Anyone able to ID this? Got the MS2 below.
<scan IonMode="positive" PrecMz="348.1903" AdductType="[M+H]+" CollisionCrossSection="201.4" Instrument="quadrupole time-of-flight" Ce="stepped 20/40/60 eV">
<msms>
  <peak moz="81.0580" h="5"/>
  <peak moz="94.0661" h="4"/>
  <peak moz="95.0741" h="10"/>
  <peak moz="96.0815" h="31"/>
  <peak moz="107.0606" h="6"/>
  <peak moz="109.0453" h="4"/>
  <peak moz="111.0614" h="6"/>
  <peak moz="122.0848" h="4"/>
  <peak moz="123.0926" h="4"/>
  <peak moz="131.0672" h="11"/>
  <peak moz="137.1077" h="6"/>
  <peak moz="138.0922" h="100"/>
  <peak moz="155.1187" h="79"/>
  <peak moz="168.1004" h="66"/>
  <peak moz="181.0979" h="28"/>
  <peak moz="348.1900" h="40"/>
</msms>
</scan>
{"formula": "C16H24F3N3O2", "smiles": "Cc1noc(C)c1CC(C)NC(=O)NC1CCC(C(F)(F)F)CC1", "name": "3-[1-(3,5-dimethyl-1,2-oxazol-4-yl)propan-2-yl]-1-[4-(trifluoromethyl)cyclohexyl]urea"}
